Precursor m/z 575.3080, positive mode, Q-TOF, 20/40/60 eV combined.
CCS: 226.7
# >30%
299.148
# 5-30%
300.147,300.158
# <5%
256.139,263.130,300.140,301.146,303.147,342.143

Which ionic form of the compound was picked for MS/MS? [2M+Na]+. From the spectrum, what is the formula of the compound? C14H20N4O2. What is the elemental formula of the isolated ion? C28H40N8NaO4+.
